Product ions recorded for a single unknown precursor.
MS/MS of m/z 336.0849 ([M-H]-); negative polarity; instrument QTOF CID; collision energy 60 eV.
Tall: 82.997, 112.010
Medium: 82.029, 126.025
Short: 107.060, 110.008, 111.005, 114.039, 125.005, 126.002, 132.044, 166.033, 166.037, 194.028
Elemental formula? C15H19N3O2S2. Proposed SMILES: CCc1nc(NC(=O)CCCNC(=O)c2ccsc2)sc1C.
